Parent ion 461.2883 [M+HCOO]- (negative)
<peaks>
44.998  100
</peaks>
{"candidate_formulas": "C22H36N6O2 (+0.3 ppm), C27H41FS (-2.9 ppm), C20H41N4O3P (-3.7 ppm), C21H41ClN4O2 (-4.1 ppm); 16 CHNOPSFCl formulas within 5 ppm", "formula": "C22H36N6O2", "groups": "amide; piperidine", "smiles": "NC(=O)C1CCN(c2nnc(C3CCCC3)n2CCC(=O)N2CCCCCC2)CC1", "instrument": "Orbitrap ID-X", "collision_energy": "merged NCE 15/20/60"}
